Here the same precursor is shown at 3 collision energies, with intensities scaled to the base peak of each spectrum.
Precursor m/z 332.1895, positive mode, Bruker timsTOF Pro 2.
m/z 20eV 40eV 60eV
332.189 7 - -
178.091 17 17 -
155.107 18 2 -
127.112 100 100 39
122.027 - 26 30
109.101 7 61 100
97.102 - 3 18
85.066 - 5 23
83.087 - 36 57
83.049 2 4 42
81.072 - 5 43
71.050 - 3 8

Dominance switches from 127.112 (C8H15O+) to 109.101 (C8H13+) across the collision energy range.
1. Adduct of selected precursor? [M+H]+
2. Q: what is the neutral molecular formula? C16H29NO4S
3. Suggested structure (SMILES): S1(=O)(=O)CCN(C(=O)C(C)(C)C2CCOCC2)CCC1(C)C
